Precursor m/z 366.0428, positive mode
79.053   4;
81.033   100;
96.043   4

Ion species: [M+Na]+. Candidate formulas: C11H16Cl2F5NO (+1.9 ppm), C9H13Cl2F2N7O (+2.7 ppm), C14H17NO5S2 (-3.6 ppm), C10H5F4N9O (-5.1 ppm); 103 CHNOPSFCl formulas within 10 ppm. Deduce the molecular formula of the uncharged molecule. C14H17NO5S2. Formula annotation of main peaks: 96.043 C5H6NO+; 81.033 C5H5O+. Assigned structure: Cc1csc(C(=O)O)c1S(=O)(=O)N(Cc1ccco1)C(C)C. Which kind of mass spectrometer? Bruker timsTOF Pro 2. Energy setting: 60 eV. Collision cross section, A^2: 172.8.
